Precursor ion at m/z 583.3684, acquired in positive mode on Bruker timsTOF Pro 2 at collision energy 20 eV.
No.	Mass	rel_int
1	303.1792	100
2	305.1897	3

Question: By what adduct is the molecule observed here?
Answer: [2M+Na]+
Question: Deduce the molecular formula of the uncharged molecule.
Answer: C14H24N4O2
